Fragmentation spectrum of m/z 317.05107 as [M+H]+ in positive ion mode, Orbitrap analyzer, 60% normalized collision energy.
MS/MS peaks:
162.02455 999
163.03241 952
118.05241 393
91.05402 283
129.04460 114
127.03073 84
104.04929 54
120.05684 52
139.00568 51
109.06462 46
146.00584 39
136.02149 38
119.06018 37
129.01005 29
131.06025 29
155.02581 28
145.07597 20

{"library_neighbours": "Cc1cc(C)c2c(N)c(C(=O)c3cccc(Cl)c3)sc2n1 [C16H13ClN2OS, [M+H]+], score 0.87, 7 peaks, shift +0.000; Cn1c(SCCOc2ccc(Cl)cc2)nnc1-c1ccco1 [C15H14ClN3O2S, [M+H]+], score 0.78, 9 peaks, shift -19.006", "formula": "C16H13ClN2OS", "fragments": "163.03241 C8H7N2S+, 162.02455 C8H6N2S+, 129.04460 C8H5N2+, 127.03073 C7H8Cl+, 91.05402 C7H7+", "smiles": "Clc1ccc(OCCSc2ncnc3ccccc23)cc1"}
